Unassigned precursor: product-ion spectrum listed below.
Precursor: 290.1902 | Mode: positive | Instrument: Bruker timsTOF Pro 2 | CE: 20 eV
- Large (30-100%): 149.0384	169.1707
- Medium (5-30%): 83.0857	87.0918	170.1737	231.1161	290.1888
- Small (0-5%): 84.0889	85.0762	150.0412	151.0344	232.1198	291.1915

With [M+H]+ as the ion type, we get M = 290.1902 - 1.0073 = 289.1829.
Within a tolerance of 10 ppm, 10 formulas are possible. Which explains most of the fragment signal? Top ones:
C11H21F2N7 +0.9 ppm, 89%
C13H27N3O2S +1.8 ppm, 89%
C13H24FN3O3 +9.5 ppm, 71%
The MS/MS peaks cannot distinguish C13H27N3O2S from C11H21F2N7. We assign C13H27N3O2S (+1.8 ppm error, RDBE 2).
MS2 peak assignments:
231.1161 C10H19N2O2S+, loss of C3H9N
169.1707 C10H21N2+, loss of C3H7NO2S
87.0918 C4H11N2+, loss of C9H17NO2S
83.0857 C6H11+, loss of C7H17N3O2S
Assign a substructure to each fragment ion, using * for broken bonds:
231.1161 *S(=O)(=O)N1CCN(CC2CC2CC)CC1
169.1707 *N1CCN(CC2CC2CC)CC1
87.0918 *N1CCN(*)CC1
83.0857 *CC1CC1CC
Hence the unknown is CC(C)NS(=O)(=O)N1CCN(CC2CC2CC)CC1, corresponding to C13H27N3O2S.
